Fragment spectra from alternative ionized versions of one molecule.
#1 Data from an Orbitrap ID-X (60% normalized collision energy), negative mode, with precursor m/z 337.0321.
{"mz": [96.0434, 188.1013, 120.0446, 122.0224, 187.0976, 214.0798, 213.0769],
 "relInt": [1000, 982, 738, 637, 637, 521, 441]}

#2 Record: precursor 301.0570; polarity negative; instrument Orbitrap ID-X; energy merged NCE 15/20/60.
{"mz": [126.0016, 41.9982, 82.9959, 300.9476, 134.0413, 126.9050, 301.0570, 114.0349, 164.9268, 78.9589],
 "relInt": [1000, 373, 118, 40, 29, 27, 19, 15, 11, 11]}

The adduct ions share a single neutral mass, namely 302.0627 from 337.0321 as [M+Cl]-; 302.0643 from 301.0570 as [M-H]-.
Anyone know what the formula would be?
C14H11FN4OS
Major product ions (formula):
from the [M+Cl]- precursor, 122.0224 C4H2N4O-; 96.0434 C3H4N4-
Identify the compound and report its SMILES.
O=C(NCc1cn(-c2ccc(F)cc2)nn1)c1cccs1
